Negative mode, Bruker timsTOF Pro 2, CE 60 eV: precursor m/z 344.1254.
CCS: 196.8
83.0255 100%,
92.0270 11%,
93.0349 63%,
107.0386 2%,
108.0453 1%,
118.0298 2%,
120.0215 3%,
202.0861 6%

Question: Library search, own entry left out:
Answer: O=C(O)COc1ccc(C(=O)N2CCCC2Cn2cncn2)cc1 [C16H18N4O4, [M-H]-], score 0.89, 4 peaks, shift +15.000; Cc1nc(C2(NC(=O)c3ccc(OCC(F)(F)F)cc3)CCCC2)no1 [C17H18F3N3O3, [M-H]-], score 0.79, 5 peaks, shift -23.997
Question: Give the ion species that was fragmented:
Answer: [M-H]-
Question: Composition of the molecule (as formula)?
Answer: C17H19N3O5
Question: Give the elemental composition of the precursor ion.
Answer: C17H18N3O5-
Question: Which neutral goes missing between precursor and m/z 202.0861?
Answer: C5H6N2O3
Question: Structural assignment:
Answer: Cc1nc(C2(NC(=O)c3ccc(OCC(=O)O)cc3)CCCC2)no1
Question: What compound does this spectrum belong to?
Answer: 2-(4-{[1-(5-methyl-1,2,4-oxadiazol-3-yl)cyclopentyl]carbamoyl}phenoxy)acetic acid
